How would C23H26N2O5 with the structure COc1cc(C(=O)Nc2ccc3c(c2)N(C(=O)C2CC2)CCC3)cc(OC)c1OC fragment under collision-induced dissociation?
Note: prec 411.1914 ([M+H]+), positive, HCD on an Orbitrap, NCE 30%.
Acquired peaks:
```
1) 195.0650: 999
2) 243.1127: 794
3) 411.1914: 526
4) 343.1650: 348
5) 169.0048: 312
6) 154.0621: 311
7) 169.0857: 290
8) 393.1810: 179
9) 175.0863: 77
10) 187.0864: 53
11) 215.1175: 32
```
